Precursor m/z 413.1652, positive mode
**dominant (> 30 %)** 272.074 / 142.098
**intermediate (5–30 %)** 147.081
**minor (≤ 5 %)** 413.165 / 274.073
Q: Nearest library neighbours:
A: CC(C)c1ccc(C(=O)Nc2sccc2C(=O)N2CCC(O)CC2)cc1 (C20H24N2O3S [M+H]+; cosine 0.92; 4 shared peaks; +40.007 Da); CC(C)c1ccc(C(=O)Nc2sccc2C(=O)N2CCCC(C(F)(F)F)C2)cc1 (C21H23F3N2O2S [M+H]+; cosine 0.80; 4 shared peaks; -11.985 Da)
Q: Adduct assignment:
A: [M+H]+
Q: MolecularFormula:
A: C21H24N4O3S
Q: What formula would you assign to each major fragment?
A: 272.074 C15H14NO2S+; 147.081 C10H11O+; 142.098 C6H12N3O+
Q: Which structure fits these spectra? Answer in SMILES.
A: CC(C)c1ccc(C(=O)Nc2sccc2C(=O)N2CCN3C(=O)NCC3C2)cc1
Q: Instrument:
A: Bruker timsTOF Pro 2
Q: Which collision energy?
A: 20 eV
Q: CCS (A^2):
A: 195.5
